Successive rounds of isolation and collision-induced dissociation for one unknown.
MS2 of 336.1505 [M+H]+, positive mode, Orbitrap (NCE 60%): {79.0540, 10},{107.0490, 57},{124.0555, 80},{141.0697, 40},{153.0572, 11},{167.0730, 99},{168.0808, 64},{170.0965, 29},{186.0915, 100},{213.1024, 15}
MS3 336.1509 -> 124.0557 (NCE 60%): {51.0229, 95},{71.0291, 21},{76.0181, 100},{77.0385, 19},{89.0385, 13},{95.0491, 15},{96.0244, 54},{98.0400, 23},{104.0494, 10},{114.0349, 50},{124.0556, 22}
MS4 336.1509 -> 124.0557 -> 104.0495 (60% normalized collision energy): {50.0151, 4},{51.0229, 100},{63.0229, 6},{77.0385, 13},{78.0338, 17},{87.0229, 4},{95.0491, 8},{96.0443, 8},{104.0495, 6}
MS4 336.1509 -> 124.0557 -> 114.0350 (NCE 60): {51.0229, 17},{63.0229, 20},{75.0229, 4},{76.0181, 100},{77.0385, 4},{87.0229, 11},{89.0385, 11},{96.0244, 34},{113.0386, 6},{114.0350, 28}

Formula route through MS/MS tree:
C20H19FN3O+ -(C13H12N2O)-> C7H7FN+ -(FH)-> C7H6N+
Question: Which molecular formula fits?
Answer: C20H18FN3O
Question: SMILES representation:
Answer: Cc1cccc(-c2cncc(C(=O)NC(C)c3ncccc3F)c2)c1
